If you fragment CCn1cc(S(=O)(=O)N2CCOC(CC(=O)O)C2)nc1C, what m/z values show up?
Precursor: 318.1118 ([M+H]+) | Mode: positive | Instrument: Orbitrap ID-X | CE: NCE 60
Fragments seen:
191.048 15
123.091 15
115.032 20 C4H7N2S+
110.060 32 C6H8NO+
109.076 26 C6H9N2+
85.052 21 C4H7NO+
82.065 35 C5H8N+
56.049 100 C3H6N+
